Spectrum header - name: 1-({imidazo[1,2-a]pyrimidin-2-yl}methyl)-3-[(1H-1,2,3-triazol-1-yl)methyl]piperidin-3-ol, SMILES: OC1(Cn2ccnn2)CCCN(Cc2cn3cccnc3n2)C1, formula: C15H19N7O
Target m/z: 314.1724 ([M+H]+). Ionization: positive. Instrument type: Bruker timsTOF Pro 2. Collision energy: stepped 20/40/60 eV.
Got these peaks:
mz,intensity
79.0296,7
106.0403,33
132.0560,100
134.0711,6
227.1297,18
314.1729,51
